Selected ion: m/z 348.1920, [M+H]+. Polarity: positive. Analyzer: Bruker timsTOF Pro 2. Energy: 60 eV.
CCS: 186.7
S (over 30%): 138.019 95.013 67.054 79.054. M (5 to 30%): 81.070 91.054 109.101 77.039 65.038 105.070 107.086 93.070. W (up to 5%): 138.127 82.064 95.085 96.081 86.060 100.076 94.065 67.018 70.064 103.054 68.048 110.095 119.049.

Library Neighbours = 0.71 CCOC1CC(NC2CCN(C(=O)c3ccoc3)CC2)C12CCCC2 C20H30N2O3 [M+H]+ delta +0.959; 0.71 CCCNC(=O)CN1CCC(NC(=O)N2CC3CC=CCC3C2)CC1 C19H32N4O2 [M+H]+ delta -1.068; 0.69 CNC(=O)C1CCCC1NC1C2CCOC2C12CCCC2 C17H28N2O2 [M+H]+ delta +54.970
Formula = C18H25N3O4
Fragments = 138.019 C6H4NO3+, 95.013 C5H3O2+, 67.054 C5H7+
Smiles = NC(=O)c1ccc(C(=O)NCC2(O)CN(CC3CCC4CC4C3)C2)o1
